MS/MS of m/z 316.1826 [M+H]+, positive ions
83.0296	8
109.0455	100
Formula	C18H22FN3O
Groups	tertiary amine, benzene ring, morpholine, pyrazole, aryl fluoride
Smiles	C1OCCN(Cc2cnn(Cc3ccc(F)cc3)c2)C12CCC2
Name	5-({1-[(4-fluorophenyl)methyl]-1H-pyrazol-4-yl}methyl)-8-oxa-5-azaspiro[3.5]nonane
Instrument	Bruker timsTOF Pro 2
Collision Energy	60 eV
Ccs	179.1
